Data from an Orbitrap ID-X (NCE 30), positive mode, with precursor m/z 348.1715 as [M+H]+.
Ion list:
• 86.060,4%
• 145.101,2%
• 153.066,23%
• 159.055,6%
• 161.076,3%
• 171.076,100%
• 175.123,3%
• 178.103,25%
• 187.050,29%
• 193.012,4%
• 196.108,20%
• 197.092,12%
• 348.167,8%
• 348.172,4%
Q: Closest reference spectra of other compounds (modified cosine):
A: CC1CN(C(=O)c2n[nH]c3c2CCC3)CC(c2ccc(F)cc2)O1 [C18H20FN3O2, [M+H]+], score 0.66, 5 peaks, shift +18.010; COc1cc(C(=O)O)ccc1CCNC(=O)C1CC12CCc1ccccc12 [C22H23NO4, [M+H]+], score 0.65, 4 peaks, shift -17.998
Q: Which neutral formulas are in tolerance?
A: C14H21N9S (+0.5 ppm), C18H22FN3O3 (-0.9 ppm), C9H24F2N7O3P (-1.2 ppm), C13H23ClFN7O (+1.6 ppm), C21H21N3O2 (+2.4 ppm); 26 CHNOPSFCl formulas within 5 ppm
Q: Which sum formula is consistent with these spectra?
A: C18H22FN3O3
Q: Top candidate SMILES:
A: COCCn1ccc(C(=O)N2CCOC(c3cccc(F)c3)C2C)n1
